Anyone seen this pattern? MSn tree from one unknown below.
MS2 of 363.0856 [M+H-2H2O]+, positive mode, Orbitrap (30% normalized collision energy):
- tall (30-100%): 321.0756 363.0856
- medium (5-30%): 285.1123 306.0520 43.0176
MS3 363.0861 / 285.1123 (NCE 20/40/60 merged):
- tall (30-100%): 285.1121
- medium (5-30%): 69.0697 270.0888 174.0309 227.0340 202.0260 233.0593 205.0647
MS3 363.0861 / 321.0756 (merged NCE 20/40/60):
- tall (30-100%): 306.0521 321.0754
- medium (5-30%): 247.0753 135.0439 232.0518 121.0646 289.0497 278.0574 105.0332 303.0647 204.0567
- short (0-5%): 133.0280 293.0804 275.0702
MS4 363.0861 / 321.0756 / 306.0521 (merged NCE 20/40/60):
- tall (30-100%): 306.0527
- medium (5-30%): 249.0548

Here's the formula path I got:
C21H15O6+, minus C2H2O gives C19H13O5+, minus CH3 gives C18H10O5+
formula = C21H18O8
class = Benzenoids / Naphthacenes
name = Daunomycinone
smiles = COc1cccc2c1C(=O)c1c(O)c3c(c(O)c1C2=O)CC(O)(C(C)=O)CC3O
main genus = Streptomyces
